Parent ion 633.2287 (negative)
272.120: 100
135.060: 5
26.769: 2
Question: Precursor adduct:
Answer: [2M-H]-
Question: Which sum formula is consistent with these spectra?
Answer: C16H16FN3O3
Question: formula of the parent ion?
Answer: C32H31F2N6O6-
Question: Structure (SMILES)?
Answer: Cn1nccc1C(NC(=O)C1CCc2cc(F)ccc21)C(=O)O
Question: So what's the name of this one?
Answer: 2-[(5-fluoro-2,3-dihydro-1H-inden-1-yl)formamido]-2-(1-methyl-1H-pyrazol-5-yl)acetic acid
Question: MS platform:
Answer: Bruker timsTOF Pro 2
Question: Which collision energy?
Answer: 60 eV
Question: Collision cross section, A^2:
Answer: 256.2
